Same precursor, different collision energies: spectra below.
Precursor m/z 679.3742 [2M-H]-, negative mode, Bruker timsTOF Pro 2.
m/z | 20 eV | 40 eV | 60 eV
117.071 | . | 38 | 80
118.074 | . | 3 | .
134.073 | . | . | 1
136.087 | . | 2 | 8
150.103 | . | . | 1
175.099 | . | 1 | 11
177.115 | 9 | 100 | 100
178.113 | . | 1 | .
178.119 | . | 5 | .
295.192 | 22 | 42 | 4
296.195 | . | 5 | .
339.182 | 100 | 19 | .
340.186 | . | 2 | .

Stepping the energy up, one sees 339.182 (C19H23N4O2-) lose its lead to 177.115 (C9H13N4-).
{"fragments": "339.182 C19H23N4O2-; 295.192 C18H23N4-; 177.115 C9H13N4-; 175.099 C9H11N4-; 117.071 C9H9-", "formula": "C19H24N4O2", "smiles": "O=C(O)C1(c2ccccc2)CCN(Cc2nnc3n2CCCCC3)C1"}
